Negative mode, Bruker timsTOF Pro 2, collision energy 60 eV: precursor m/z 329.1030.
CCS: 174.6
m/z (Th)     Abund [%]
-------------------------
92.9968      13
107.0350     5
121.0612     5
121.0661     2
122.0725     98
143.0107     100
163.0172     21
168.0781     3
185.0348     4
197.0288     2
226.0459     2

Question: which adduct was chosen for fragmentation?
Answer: [M-H]-
Question: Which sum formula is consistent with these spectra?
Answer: C14H14F4N4O
Question: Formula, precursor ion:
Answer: C14H13F4N4O-
Question: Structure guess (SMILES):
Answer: CCC(NC(=O)c1cccc(C(F)(F)F)c1F)c1nc(C)n[nH]1
